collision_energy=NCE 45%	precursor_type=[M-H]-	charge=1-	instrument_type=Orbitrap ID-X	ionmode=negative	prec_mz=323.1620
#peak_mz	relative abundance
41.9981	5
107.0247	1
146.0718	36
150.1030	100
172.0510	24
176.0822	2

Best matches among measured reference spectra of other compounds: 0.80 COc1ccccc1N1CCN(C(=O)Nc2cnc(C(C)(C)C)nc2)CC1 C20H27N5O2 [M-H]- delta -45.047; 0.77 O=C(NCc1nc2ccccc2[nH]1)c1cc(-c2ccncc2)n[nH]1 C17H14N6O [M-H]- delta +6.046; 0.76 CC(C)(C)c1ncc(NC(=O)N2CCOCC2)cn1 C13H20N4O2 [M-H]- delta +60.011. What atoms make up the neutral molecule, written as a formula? C17H20N6O. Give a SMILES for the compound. Cc1cc(NC(=O)N2CCCC(c3cn[nH]c3)C2)cn2ccnc12. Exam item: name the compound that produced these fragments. N-{8-methylimidazo[1,2-a]pyridin-6-yl}-3-(1H-pyrazol-4-yl)piperidine-1-carboxamide.
